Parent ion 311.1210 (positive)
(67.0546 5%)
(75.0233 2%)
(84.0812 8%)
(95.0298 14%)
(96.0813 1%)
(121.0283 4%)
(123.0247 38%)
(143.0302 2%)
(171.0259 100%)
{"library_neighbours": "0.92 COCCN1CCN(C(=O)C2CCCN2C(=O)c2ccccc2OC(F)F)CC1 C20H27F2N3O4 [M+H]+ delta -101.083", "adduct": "[M+H]+", "candidate_formulas": "C15H16F2N2O3 (+2.7 ppm), C15H19FN2O2S (-4.5 ppm), C19H19O2P (+4.7 ppm), C16H23O2PS (-6.2 ppm), C10H16F6N2O2 (+6.9 ppm); 44 CHNOPSFCl formulas within 10 ppm", "formula": "C15H16F2N2O3", "precursor_ion": "C15H17F2N2O3+", "fragments": "171.0259 C8H5F2O2+, 121.0283 C7H5O2+, 84.0812 C5H10N+, 67.0546 C5H7+", "smiles": "O=C(NCC(=O)N1CC2(CC2)C1)c1ccccc1OC(F)F", "instrument": "Bruker timsTOF Pro 2", "collision_energy": "40 eV", "ccs": "169.7"}
